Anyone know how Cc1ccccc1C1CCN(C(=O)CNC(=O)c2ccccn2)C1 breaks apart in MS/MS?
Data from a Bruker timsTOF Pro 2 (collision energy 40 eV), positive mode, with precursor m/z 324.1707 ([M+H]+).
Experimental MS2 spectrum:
big peaks at m/z 78.0341 [C5H4N+],106.0292 [C6H4NO+],135.0561 [C7H7N2O+].
mid-size peaks at m/z 145.1022 [C11H13+],162.1286 [C11H16N+],174.1282 [C12H16N+].
Collision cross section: 181.1
